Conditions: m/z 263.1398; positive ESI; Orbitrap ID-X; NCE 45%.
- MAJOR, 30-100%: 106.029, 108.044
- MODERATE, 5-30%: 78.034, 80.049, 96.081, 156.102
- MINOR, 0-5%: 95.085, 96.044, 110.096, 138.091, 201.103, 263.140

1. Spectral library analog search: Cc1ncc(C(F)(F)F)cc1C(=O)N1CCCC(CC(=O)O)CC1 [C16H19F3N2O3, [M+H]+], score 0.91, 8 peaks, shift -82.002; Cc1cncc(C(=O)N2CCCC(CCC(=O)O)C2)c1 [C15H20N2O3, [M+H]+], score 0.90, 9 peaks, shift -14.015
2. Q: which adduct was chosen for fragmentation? [M+H]+
3. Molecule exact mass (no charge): 262.1317
4. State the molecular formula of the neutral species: C14H18N2O3
5. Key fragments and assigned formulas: 156.102 C8H14NO2+, 108.044 C6H6NO+, 106.029 C6H4NO+, 96.081 C6H10N+, 96.044 C5H6NO+, 80.049 C5H6N+, 78.034 C5H4N+
6. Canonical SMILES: O=C(O)CCC1CCCN(C(=O)c2cccnc2)C1
7. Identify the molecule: 3-[1-(pyridine-3-carbonyl)piperidin-3-yl]propanoic acid
